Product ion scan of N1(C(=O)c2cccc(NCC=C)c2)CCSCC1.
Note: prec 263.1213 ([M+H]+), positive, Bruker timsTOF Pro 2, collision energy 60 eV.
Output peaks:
ion at 77.0387, 306; ion at 79.0545, 172; ion at 90.0464, 172; ion at 91.0442, 594; ion at 103.0545, 166; ion at 115.0547, 134; ion at 117.0577, 999; ion at 130.0654, 245
